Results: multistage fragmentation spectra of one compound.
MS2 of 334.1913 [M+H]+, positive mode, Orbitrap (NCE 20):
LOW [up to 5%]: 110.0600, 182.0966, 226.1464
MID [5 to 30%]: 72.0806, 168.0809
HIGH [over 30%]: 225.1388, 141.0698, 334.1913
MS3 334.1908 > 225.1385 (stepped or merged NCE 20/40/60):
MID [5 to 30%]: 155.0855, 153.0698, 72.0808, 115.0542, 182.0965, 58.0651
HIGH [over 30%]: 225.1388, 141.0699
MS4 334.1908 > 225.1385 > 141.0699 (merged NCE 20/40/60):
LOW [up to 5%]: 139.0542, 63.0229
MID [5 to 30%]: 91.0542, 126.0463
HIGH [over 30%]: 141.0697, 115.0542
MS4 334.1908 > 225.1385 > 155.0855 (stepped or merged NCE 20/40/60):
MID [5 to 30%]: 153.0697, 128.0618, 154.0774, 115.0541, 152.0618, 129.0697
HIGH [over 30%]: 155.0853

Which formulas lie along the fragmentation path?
C21H24N3O+ -(C6H7NO)-> C15H17N2+ -(C4H8N2)-> C11H9+
C21H24N3O+ -(C6H7NO)-> C15H17N2+ -(C3H6N2)-> C12H11+
{"formula": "C21H23N3O", "smiles": "CC(=NN1CCN(Cc2cccc3ccccc23)CC1)c1ccco1"}
